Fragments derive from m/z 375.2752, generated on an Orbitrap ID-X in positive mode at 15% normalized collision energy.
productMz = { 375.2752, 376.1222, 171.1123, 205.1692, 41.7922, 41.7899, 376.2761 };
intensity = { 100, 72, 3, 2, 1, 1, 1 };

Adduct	[M+H]+
Candidate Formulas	C21H42OS2 (+0.6 ppm), C21H34N4O2 (-0.7 ppm), C14H34N10S (-2.5 ppm), C20H38O6 (+2.9 ppm), C18H35FN4O3 (-3.7 ppm); 9 CHNOPSFCl formulas within 5 ppm
Formula	C21H34N4O2
Smiles	n1c(C2CCC(CCCC)CC2)oc(NCCCN2CCOCC2)c1C#N
